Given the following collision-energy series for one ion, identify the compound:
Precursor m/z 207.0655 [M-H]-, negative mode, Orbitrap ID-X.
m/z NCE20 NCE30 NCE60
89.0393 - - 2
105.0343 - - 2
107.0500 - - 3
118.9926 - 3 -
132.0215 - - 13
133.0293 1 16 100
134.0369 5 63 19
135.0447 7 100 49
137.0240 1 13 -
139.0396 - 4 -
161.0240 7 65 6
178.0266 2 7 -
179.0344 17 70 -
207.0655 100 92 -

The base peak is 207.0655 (C11H11O4-) when the collision energy is low and 133.0293 (C8H5O2-) when it is high.
Major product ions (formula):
179.0344 C9H7O4-, 161.0240 C9H5O3-, 135.0447 C8H7O2-, 134.0369 C8H6O2-, 133.0293 C8H5O2-, 132.0215 C8H4O2-
Top-ranked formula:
C11H12O4
Predicted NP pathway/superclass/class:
Shikimates and Phenylpropanoids > Phenylpropanoids (C6-C3) > Cinnamic acids and derivatives
Proposed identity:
Ethyl caffeate
Please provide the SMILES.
O=C(C=Cc1ccc(O)c(O)c1)OCC
Literature-reported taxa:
Solanum melongena, Vincetoxicum shaanxiense, Ligularia veitchiana, among others
